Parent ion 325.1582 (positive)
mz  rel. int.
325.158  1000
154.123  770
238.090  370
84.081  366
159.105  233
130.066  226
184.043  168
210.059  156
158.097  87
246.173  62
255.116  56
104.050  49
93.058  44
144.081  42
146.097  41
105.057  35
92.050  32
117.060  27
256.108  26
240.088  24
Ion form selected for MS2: [M+H]+
Possible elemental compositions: C16H24N2O3S (+0.5 ppm), C24H20O (-1.5 ppm), C9H24N8OS2 (-1.6 ppm), C15H26ClFO4 (+1.7 ppm), C13H26Cl2N4O (+7.9 ppm); 39 CHNOPSFCl formulas within 10 ppm
Formula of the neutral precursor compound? C16H24N2O3S
2D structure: CC(C)C(=O)NC1CCCN(c2ccccc2S(C)(=O)=O)C1
MS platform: Bruker timsTOF Pro 2
Collision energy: 20/40/60 eV combined
CCS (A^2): 170.5
